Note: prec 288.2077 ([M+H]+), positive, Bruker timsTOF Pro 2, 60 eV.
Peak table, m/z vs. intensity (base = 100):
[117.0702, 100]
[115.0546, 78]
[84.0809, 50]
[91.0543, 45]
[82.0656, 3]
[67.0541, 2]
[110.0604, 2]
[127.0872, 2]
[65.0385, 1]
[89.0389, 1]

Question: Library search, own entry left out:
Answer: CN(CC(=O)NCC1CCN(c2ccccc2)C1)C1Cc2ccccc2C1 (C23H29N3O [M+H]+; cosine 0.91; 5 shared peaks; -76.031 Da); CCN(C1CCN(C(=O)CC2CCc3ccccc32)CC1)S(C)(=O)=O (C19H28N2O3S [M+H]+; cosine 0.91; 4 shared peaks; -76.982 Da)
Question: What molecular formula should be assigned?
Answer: C17H25N3O
Question: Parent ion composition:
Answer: C17H26N3O+
Question: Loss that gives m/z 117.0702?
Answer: C8H17N3O
Question: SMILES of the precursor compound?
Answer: CN(C)C1CCCN(C(=O)NC2CCc3ccccc32)C1
